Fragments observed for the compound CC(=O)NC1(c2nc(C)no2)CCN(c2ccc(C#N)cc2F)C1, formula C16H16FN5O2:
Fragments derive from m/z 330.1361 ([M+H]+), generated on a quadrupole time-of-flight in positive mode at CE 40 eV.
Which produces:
83.025 11 (C3H3N2O+)
85.040 5 (C3H5N2O+)
147.035 2 (C8H4FN2+)
149.051 6 (C8H6FN2+)
176.062 7
187.067 53 (C11H8FN2+)
202.078 3 (C11H9FN3+)
204.094 100 (C11H11FN3+)
271.099 3 (C14H12FN4O+)
